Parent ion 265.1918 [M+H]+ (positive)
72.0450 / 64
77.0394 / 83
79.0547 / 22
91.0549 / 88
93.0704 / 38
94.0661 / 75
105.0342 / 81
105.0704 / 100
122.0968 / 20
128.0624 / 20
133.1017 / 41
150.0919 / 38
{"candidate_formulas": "C12H25FN2O3 (-1.5 ppm), C15H24N2O2 (+2.8 ppm), C13H29O3P (-3.4 ppm); 8 CHNOPSFCl formulas within 10 ppm", "formula": "C15H24N2O2", "groups": "amide", "smiles": "CC(=O)NC12CC3CC(C1)CC(C(=O)N(C)C)(C3)C2", "instrument": "Bruker timsTOF Pro 2", "collision_energy": "60 eV", "ccs": "159.2"}
